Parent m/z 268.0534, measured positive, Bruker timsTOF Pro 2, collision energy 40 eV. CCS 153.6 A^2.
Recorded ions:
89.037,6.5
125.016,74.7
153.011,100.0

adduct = [M+H-NH3]+
neutral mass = 284.0728
candidate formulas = C13H14ClFN2O2 (-0.4 ppm), C9H12F4N4S (+2.8 ppm), C13H16O5S (+2.9 ppm); 37 CHNOPSFCl formulas within 10 ppm
formula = C13H14ClFN2O2
precursor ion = C13H12ClFNO2+
smiles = c1cc(C(=O)N2CC(F)CC2C(N)=O)c(C)cc1Cl
